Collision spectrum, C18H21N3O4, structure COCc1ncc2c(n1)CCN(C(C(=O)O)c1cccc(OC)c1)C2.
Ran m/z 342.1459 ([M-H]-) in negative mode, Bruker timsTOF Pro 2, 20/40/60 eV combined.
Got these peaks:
# +++ (above 30% of base peak)
298.1553
# ++ (5-30%)
149.0727; 121.0658; 176.0823; 123.0572; 131.0383
# + (below 5%)
163.0885
